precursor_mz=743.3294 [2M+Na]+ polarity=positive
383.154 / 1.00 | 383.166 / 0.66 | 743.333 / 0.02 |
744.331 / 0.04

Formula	C20H20N6O
Instrument	Bruker timsTOF Pro 2
Collision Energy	20 eV
Ccs	265.2
